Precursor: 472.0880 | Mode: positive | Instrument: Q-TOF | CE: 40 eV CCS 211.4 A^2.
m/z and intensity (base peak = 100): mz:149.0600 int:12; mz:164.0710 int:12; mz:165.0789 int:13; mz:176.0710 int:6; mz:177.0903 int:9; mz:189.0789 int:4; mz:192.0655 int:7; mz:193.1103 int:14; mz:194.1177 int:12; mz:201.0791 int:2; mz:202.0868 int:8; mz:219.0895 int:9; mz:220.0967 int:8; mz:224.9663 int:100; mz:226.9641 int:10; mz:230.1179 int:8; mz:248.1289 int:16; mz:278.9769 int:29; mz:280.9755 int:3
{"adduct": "[M+H]+", "neutral_mass": "471.0794", "precursor_ion": "C22H23BrN3O4+", "formula": "C22H22BrN3O4", "rdbe": "13", "smiles": "CCOc1cc2c(cc1NC(=O)CCn1cnc3ccc(Br)cc3c1=O)OC(C)C2"}
